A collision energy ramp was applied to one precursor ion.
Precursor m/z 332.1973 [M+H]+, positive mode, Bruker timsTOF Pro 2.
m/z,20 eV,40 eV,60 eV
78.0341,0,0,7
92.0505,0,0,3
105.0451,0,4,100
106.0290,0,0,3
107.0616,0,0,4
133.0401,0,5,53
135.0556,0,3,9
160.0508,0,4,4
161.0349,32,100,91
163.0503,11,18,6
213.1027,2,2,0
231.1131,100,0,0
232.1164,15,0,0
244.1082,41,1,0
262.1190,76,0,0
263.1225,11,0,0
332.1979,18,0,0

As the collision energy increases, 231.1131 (C13H15N2O2+) gives way to 105.0451 (C6H5N2+) as the dominant ion.
1. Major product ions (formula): 262.1190 C13H16N3O3+; 244.1082 C13H14N3O2+; 231.1131 C13H15N2O2+; 163.0503 C8H7N2O2+; 161.0349 C8H5N2O2+; 133.0401 C7H5N2O+; 105.0451 C6H5N2+
2. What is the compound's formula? C18H25N3O3
3. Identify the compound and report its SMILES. CC(C)(C)Cn1c(=O)[nH]c2cccc(C(=O)NCC3CC(O)C3)c21
